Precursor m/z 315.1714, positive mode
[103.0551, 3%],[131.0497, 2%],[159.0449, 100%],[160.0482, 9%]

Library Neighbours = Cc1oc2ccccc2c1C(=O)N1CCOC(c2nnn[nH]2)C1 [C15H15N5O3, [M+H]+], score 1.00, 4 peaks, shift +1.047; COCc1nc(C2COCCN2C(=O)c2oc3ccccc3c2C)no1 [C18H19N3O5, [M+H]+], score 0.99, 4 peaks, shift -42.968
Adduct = [M+H]+
Candidate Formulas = C18H22N2O3 (+3.4 ppm), C10H27ClN6OS (-4.6 ppm), C12H23N6O2P (+6.7 ppm), C8H26N8OS2 (-9.5 ppm); 36 CHNOPSFCl formulas within 10 ppm
Formula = C18H22N2O3
Precursor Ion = C18H23N2O3+
Groups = amide; tertiary amine; benzene ring; morpholine; pyrrolidine; furan
Smiles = Cc1oc2ccccc2c1C(=O)N1CCC(N2CCOCC2)C1
Instrument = Bruker timsTOF Pro 2
Collision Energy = 40 eV
